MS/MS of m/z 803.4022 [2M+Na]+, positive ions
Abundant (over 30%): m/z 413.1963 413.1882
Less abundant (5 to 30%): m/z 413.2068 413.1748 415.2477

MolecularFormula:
C23H26N4O2
Which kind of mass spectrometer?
Bruker timsTOF Pro 2
Energy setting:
60 eV
CCS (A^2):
267.1
